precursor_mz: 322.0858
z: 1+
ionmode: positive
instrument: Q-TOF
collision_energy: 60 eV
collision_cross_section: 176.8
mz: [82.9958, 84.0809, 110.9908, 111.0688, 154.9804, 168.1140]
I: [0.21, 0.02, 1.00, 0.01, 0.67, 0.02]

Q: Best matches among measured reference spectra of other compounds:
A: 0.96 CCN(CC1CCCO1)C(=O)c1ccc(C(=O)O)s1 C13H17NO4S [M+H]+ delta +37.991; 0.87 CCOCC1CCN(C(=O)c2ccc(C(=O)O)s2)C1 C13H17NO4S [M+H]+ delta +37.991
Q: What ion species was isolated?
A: [M+H]+
Q: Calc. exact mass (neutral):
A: 321.0783
Q: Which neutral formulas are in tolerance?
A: C14H15N3O4S (+0.6 ppm), C8H21Cl2N5O2S (-2.4 ppm), C11H19ClF3NO2S (+2.5 ppm), C11H16FN3O5S (-2.9 ppm), C15H16FN3S2 (+4.8 ppm); 72 CHNOPSFCl formulas within 10 ppm
Q: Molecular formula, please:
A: C14H15N3O4S
Q: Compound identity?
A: 5-[4-(3-methyl-1,2,4-oxadiazol-5-yl)piperidine-1-carbonyl]thiophene-2-carboxylic acid
Q: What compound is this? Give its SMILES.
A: Cc1noc(C2CCN(C(=O)c3ccc(C(=O)O)s3)CC2)n1
